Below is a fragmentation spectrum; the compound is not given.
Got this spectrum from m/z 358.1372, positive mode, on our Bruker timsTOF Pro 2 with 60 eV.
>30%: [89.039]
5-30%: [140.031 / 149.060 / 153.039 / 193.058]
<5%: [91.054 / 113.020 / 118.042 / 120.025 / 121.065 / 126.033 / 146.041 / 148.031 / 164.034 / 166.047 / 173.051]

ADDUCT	[M+H]+
FORMULA	C19H17F2N3O2
SMILES	COCc1ccc(C(=O)NCc2ccn(-c3c(F)cccc3F)n2)cc1
